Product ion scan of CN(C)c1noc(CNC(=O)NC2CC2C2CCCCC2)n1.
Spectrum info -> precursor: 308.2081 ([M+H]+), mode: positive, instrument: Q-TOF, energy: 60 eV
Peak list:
81.070|100, 71.061|79, 79.055|43, 114.067|26, 77.039|11, 96.069|8, 126.067|8, 83.085|8, 86.071|8, 72.045|7, 67.055|7, 99.067|7
CCS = 263.3
